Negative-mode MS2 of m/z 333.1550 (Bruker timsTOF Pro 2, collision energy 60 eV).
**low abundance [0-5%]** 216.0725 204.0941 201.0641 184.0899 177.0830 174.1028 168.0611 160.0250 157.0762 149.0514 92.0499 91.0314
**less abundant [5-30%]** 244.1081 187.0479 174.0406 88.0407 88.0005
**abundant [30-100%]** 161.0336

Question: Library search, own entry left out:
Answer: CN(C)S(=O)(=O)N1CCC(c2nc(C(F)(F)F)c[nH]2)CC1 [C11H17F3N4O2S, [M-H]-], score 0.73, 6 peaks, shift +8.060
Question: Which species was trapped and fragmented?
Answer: [M-H]-
Question: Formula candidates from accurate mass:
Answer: C14H21F3N4O2 (+1.8 ppm), C19H24ClFN2 (+3.2 ppm), C12H26N6OS2 (+4.0 ppm), C20H19FN4 (+8.7 ppm); 38 CHNOPSFCl formulas within 10 ppm
Question: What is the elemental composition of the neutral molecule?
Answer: C14H21F3N4O2
Question: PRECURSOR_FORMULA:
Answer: C14H20F3N4O2-
Question: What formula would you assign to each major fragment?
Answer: 174.0406 C7H5F3N2-, 161.0336 C6H4F3N2-, 88.0407 C3H6NO2-
Question: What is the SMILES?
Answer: CN(C)C(=O)OCCN1CCC(c2nc(C(F)(F)F)c[nH]2)CC1
Question: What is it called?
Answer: 2-{4-[4-(trifluoromethyl)-1H-imidazol-2-yl]piperidin-1-yl}ethyl N,N-dimethylcarbamate
